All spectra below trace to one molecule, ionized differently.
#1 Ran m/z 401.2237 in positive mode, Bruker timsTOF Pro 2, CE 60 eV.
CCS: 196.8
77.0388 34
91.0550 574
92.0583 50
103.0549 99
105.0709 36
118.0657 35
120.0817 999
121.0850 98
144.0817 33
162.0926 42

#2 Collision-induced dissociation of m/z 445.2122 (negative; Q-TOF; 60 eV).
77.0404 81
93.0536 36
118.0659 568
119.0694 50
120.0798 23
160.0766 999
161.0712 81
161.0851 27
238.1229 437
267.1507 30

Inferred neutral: 400.2164 from 401.2237 as [M+H]+; 400.2140 from 445.2122 as [M+HCOO]-
1. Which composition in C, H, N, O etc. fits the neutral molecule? C26H28N2O2
2. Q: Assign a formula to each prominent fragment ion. from the [M+H]+ precursor, 162.0926 C10H12NO+; 120.0817 C8H10N+; 105.0709 C8H9+; 103.0549 C8H7+; 91.0550 C7H7+
3. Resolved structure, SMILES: CC(=O)Nc1cccc(C(C)N(Cc2ccccc2)C(=O)CCc2ccccc2)c1
